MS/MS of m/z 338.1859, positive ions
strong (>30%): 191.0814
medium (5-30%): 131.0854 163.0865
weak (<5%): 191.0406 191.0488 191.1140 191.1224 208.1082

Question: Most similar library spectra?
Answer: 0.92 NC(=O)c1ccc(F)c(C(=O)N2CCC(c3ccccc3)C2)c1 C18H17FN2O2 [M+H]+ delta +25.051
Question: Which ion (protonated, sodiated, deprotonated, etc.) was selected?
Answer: [M+H]+
Question: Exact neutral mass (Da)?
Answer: 337.1790
Question: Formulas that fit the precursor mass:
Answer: C10H21F2N9O2 (0.0 ppm), C20H23N3O2 (-1.2 ppm), C15H23F4N3O (+2.7 ppm); 15 CHNOPSFCl formulas within 5 ppm
Question: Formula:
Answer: C20H23N3O2
Question: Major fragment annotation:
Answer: 191.0814 C10H11N2O2+, 163.0865 C9H11N2O+, 131.0854 C10H11+
Question: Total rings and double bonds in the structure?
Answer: 11
Question: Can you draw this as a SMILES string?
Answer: c12ccccc1C(NC(=O)C(C)n1nc3c(cc1=O)CCC3)CCC2
Question: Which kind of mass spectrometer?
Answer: Orbitrap ID-X
Question: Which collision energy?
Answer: 20% (normalized)
